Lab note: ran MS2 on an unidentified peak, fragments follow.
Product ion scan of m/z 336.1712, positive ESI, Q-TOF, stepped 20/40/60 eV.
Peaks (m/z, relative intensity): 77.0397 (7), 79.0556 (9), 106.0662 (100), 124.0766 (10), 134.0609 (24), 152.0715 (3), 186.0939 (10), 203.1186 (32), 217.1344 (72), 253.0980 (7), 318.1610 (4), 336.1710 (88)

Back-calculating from [M+H]+, 336.1712 - 1.0073 yields a neutral mass of 335.1639 Da.
Mass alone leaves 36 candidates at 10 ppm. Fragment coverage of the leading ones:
C11H23FN7O2P +1.3 ppm, 97%
C20H21N3O2 +1.6 ppm, 100%
C17H22FN3O3 -1.8 ppm, 97%
C10H19F2N9O2 +2.8 ppm, 100%
C13H18FN9O +6.2 ppm, 100%
Parsimony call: C20H21N3O2 (+1.6 ppm, RDBE 12) beats C10H19F2N9O2, which covers the fragments equally but needs more heteroatom kinds.
Annotated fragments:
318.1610 C20H20N3O+, loss of water (H2O)
217.1344 C13H17N2O+, loss of C7H5NO
203.1186 C12H15N2O+, loss of C8H7NO
186.0939 C12H12NO+, loss of C8H10N2O
134.0609 C8H8NO+, loss of C12H14N2O
106.0662 C7H8N+, loss of C13H14N2O2
77.0397 C6H5+, loss of C14H17N3O2; phenyl
Fragment-to-structure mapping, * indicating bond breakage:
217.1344 *C1CCCCN1C(=O)c1cc(CC)ccn1
203.1186 *N1CCCCC1c1nc2ccccc2o1
186.0939 *CCCCC(*)c1nc2ccccc2o1
134.0609 *C(=O)c1cc(CC)ccn1
Everything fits CCc1ccnc(C(=O)N2CCCCC2c2nc3ccccc3o2)c1, a C20H21N3O2 molecule.
